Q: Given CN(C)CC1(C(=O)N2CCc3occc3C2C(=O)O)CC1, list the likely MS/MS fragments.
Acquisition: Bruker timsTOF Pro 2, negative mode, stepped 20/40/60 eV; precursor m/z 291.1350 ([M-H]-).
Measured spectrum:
(247.145 1.00) = C14H19N2O2-; (120.045 0.33) = C7H6NO-; (202.087 0.32) = C12H12NO2-; (291.133 0.09) = C15H19N2O4-; (93.035 0.08) = C6H5O-; (173.049 0.06) = C10H7NO2-; (94.029 0.05) = C5H4NO-; (174.091 0.05) = C11H12NO-
CCS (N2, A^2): 179.4
